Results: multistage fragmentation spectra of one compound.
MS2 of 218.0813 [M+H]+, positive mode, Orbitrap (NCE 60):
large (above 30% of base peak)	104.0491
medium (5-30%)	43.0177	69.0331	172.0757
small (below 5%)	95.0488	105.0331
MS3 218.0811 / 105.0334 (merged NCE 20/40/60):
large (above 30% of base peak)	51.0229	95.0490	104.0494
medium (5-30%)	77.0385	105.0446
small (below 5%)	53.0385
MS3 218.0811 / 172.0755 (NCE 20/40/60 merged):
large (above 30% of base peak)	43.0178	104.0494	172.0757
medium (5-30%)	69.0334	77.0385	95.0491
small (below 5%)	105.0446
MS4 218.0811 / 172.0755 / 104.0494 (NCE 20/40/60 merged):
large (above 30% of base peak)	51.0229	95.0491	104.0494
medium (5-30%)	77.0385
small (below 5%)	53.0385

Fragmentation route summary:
C12H12NO3+, minus CH2O2 gives C11H10NO+
1. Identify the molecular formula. C12H11NO3
2. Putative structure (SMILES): Cc1oc(-c2ccccc2)nc1CC(=O)O
